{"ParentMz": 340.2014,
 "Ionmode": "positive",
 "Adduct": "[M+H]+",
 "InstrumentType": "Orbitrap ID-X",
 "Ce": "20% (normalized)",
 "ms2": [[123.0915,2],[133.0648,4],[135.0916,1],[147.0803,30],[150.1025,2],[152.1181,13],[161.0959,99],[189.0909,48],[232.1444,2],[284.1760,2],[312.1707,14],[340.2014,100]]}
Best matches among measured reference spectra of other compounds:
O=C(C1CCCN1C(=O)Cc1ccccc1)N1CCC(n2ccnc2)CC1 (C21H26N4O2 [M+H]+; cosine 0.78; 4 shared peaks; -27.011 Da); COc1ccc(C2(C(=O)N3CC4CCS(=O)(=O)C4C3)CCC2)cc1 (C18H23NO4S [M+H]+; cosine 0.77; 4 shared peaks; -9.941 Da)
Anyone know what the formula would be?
C20H25N3O2
How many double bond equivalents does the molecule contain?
10
Molecular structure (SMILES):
COc1ccc(C2(C(=O)N3CCC(c4cnn(C)c4)C3)CCC2)cc1
